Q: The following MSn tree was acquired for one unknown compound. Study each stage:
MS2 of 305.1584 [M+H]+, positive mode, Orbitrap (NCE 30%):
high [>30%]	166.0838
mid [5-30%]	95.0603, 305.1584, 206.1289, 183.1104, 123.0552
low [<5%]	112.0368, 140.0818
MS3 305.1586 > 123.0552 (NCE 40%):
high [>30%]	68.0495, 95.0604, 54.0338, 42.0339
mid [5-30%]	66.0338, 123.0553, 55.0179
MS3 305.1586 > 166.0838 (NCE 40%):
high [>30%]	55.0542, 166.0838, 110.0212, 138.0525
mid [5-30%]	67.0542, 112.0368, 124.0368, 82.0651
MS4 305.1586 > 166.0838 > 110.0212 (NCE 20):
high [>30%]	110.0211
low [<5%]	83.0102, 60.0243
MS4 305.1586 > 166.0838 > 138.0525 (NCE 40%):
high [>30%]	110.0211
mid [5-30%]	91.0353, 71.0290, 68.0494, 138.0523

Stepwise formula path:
C13H20F3N4O+ -(C7H13F3N2)-> C6H7N2O+
C13H20F3N4O+ -(C6H9N3O)-> C7H11F3N+ -(C4H8)-> C3H3F3N+
C13H20F3N4O+ -(C6H9N3O)-> C7H11F3N+ -(C2H4)-> C5H7F3N+
Formula	C13H19F3N4O
Smiles	Cn1cc(CC(=O)NC2CCN(CC(F)(F)F)CC2)cn1
